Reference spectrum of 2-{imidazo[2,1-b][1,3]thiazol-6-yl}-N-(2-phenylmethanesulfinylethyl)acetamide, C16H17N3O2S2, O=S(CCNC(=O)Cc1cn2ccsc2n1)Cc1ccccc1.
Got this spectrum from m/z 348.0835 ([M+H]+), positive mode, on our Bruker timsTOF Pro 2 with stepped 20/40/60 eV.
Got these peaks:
above 30% of base peak:
137.017 164.004 257.029
5-30%:
136.009 138.023 166.004 195.046 208.054 209.061 240.026 259.026 348.084
below 5%:
111.001 139.020 206.039 210.061
Collision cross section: 176.1
